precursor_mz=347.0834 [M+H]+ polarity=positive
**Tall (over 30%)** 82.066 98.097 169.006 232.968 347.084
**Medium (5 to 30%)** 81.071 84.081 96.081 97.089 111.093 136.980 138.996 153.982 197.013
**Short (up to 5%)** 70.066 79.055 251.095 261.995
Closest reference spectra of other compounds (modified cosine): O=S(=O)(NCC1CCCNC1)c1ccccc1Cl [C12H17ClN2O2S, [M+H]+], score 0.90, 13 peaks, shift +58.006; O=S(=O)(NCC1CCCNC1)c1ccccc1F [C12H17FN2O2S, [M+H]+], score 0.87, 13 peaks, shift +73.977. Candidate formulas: C13H11FN8OS (+0.2 ppm), C14H25Cl2FS2 (+0.7 ppm), C14H19ClN2O4S (+2.1 ppm), C20H14N2O2S (-4.3 ppm), C13H8F2N8O2 (+6.6 ppm); 118 CHNOPSFCl formulas within 10 ppm. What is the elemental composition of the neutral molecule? C14H19ClN2O4S. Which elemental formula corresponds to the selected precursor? C14H20ClN2O4S+. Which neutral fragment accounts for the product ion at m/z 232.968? C6H14N2. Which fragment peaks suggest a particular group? 84.081 = tetrahydropyridinium (piperidine type). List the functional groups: ester, methoxy, secondary amine, sulfonamide, benzene ring, piperidine, aryl chloride. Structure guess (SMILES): O=C(OC)c1ccc(S(=O)(=O)NCC2CCCNC2)cc1Cl. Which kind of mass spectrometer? Bruker timsTOF Pro 2. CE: 40 eV. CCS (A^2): 184.6.
